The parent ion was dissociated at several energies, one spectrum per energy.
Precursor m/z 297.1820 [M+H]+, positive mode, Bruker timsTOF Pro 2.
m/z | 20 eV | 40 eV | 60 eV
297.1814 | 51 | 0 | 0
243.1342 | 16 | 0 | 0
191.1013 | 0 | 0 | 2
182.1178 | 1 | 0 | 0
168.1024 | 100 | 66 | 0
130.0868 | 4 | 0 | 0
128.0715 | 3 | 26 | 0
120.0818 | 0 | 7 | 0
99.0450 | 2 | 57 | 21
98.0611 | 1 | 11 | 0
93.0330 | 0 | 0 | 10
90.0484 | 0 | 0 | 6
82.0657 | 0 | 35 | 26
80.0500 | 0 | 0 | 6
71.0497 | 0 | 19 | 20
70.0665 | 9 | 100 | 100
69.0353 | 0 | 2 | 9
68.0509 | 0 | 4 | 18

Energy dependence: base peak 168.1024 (C9H14NO2+) at low CE -> 70.0665 (C4H8N+) at high CE.
Assign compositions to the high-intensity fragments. 243.1342 C11H19N2O4+; 168.1024 C9H14NO2+; 128.0715 C6H10NO2+; 99.0450 C5H7O2+; 98.0611 C5H8NO+; 82.0657 C5H8N+; 71.0497 C4H7O+; 70.0665 C4H8N+
Chemical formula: C15H24N2O4
Putative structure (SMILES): O=C(O)CN(CC1CC1)C1CC(NC(=O)C2CCOC2)C1
Any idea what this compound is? 2-[(cyclopropylmethyl)[3-(oxolane-3-amido)cyclobutyl]amino]acetic acid
